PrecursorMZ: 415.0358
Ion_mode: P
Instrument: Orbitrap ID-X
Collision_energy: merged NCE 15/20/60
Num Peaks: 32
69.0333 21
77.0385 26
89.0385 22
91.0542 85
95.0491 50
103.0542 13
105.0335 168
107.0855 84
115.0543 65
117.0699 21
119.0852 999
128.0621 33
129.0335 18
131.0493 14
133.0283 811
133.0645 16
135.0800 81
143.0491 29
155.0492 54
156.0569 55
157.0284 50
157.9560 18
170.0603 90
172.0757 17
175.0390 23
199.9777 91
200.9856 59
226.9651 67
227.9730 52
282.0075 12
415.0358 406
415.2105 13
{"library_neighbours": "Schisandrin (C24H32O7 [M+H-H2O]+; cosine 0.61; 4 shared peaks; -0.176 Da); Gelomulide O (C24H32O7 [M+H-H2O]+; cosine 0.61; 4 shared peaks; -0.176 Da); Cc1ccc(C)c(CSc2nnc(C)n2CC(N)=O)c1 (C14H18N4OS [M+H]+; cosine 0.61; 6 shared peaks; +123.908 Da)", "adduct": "[M+H]+", "formula": "C19H12Cl2N4O3", "fragments": "170.0603 C11H8NO+; 133.0283 C8H5O2+; 105.0335 C7H5O+", "diagnostic_ions": "105.0335 = benzoyl, 91.0542 = benzyl/tropylium, 77.0385 = phenyl", "class": "Organoheterocyclic compounds > Benzofurans > Benzofuranones", "smiles": "c1(C2OC(=O)c3ccccc32)c(C)[nH]n(-c2nc3c(Cl)c(Cl)ccc3[nH]2)c1=O"}
